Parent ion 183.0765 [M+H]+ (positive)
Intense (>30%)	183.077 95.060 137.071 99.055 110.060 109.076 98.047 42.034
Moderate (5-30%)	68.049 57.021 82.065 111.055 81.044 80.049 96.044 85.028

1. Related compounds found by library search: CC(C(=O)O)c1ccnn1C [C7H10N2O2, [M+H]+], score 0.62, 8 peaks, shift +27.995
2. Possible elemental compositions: C8H10N2O3 (+0.4 ppm), C6H12F2N2S (+1.6 ppm)
3. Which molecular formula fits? C8H10N2O3
4. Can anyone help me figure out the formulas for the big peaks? 137.071 C7H9N2O+; 109.076 C6H9N2+; 99.055 C4H7N2O+; 98.047 C4H6N2O+; 95.060 C5H7N2+
5. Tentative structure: Cn1cc(OC2(C(=O)O)CC2)cn1
6. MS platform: Orbitrap ID-X
7. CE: 30% (normalized)
